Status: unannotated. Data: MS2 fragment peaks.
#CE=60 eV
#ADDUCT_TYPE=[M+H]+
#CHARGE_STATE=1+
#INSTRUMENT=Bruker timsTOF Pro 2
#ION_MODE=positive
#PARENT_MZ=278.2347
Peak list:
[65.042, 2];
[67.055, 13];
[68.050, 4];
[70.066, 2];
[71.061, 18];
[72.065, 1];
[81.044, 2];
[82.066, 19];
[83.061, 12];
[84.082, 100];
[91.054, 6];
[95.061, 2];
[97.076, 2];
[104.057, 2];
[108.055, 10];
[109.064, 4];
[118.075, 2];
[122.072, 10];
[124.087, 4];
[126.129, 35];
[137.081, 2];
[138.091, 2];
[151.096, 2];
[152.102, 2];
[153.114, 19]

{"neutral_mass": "277.2266", "precursor_ion": "C15H28N5+", "fragments": "153.114 C7H13N4+; 126.129 C8H16N+; 122.072 C6H8N3+; 108.055 C5H6N3+; 91.054 C7H7+; 84.082 C5H10N+; 82.066 C5H8N+; 67.055 C5H7+", "diagnostic_ions": "84.082 = tetrahydropyridinium (piperidine type)", "formula": "C15H27N5", "rdbe": "5", "groups": "tertiary amine; aniline nitrogen; piperidine; pyrimidine", "smiles": "CC(C)N1CCC(N(C)c2ccnc(N(C)C)n2)CC1"}
